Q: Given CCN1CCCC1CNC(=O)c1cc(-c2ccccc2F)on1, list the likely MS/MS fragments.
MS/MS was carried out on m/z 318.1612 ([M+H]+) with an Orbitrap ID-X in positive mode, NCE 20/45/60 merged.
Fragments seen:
55.0540 3
56.0493 7
58.0650 26
67.0540 5
70.0648 2
82.0649 3
84.0805 40
98.0962 21
110.0962 2
112.1119 100
123.0239 8
127.0864 2
155.1178 7
208.0407 7
318.1613 75
